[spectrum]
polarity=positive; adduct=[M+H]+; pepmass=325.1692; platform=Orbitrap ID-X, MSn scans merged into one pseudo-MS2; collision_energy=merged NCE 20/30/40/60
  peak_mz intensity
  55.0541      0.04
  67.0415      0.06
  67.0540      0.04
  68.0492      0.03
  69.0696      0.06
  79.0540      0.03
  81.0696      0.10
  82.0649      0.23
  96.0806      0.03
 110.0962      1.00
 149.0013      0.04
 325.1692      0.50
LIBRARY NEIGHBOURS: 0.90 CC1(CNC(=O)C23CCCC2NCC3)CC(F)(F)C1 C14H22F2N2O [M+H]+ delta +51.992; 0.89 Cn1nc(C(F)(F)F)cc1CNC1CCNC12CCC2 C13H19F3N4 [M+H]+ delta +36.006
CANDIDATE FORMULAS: C15H24N4O2S (-0.2 ppm), C15H30ClO3P (-0.6 ppm), C13H26FN2O4P (+1.5 ppm), C10H25ClN8S (+2.4 ppm), C12H22F2N4O4 (+3.1 ppm); 14 CHNOPSFCl formulas within 5 ppm
FORMULA: C15H24N4O2S
SMILES: c1(S(=O)(=O)NC2CCNC23CCC3)ccnn1CC1CCC1
